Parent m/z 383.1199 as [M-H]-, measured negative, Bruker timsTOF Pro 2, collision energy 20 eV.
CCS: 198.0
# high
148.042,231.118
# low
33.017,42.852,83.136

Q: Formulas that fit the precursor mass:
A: C18H25ClN2O3S (-0.7 ppm), C15H19F2N6O2P (-0.9 ppm), C14H24O12 (+1.0 ppm), C14H20F4N4O2S (+7.5 ppm); 131 CHNOPSFCl formulas within 10 ppm
Q: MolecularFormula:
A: C18H25ClN2O3S
Q: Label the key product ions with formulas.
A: 231.118 C10H19N2O2S-
Q: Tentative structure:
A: O=C(Cc1ccccc1Cl)N1CCCC(S(=O)(=O)NC2CCCC2)C1
Q: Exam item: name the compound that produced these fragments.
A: 1-[2-(2-chlorophenyl)acetyl]-N-cyclopentylpiperidine-3-sulfonamide
